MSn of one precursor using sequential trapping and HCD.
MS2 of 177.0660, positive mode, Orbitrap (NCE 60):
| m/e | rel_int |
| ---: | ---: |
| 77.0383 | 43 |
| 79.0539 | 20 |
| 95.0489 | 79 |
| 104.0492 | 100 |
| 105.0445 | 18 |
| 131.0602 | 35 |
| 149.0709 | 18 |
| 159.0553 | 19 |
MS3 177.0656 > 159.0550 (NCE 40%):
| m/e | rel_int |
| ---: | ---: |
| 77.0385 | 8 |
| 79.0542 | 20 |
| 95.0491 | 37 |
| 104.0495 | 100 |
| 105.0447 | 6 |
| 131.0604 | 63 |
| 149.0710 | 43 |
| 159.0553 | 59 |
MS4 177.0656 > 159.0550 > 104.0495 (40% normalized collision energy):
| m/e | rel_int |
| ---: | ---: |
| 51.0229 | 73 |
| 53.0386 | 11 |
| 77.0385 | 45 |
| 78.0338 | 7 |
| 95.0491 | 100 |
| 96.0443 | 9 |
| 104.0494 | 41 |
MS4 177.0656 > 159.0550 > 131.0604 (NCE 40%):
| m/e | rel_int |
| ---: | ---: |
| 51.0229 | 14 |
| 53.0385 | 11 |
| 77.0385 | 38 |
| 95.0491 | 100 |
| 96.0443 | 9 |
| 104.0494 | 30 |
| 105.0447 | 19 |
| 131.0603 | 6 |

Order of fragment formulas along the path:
C9H9N2O2+ -(H2O)-> C9H7N2O+ -(C2HNO)-> C7H6N+
C9H9N2O2+ -(H2O)-> C9H7N2O+ -(CO)-> C8H7N2+
1. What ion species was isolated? [M+H]+
2. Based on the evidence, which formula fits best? C9H8N2O2
3. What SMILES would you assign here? Cc1ccn2cnc(C(=O)O)c2c1
4. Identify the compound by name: 7-methylimidazo[1,5-a]pyridine-1-carboxylic acid
